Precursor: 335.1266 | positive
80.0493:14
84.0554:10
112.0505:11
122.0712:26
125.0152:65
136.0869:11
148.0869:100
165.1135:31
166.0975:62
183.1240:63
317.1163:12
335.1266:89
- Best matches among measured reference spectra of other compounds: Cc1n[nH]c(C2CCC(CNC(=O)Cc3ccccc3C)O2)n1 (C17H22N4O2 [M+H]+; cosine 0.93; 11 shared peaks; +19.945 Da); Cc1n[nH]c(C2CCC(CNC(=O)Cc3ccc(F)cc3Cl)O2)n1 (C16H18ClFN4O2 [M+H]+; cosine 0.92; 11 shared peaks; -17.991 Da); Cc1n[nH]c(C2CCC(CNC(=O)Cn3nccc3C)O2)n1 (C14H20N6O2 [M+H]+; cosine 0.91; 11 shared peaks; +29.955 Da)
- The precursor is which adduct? [M+H]+
- Proposed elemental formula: C16H19ClN4O2
- Fragment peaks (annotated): 183.1240 C8H15N4O+; 148.0869 C8H10N3+; 125.0152 C7H6Cl+
- What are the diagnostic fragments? 125.0152 = chlorobenzyl
- Resolved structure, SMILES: Cc1nc(C2CCC(CNC(=O)Cc3ccccc3Cl)O2)n[nH]1
- Instrument: Orbitrap ID-X
- Energy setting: NCE 20/30/60 merged
